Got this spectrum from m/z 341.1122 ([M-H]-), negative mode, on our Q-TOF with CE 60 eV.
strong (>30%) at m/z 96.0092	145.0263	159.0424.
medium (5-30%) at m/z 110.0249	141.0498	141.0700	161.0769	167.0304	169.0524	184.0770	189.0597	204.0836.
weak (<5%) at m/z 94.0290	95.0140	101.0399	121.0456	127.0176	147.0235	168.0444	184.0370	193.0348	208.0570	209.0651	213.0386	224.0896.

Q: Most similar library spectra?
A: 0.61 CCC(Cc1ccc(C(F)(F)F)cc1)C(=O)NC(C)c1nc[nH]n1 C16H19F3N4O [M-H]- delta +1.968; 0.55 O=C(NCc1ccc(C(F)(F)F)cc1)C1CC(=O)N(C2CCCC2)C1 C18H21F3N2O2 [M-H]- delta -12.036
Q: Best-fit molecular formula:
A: C16H17F3N2O3
Q: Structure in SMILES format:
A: FC(F)(F)c1cccc(C(C)(C)NC(=O)CC2CC(=O)NC2=O)c1
